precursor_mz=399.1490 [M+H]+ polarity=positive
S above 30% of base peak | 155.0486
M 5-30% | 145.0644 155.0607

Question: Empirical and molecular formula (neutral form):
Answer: C20H22N4O3S
Question: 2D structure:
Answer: c1(S(=O)(=O)N2CCCN(C(=O)c3cccc4ccccc34)CC2)cn(C)cn1
Question: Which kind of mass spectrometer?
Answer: Orbitrap ID-X
Question: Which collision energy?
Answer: NCE 60
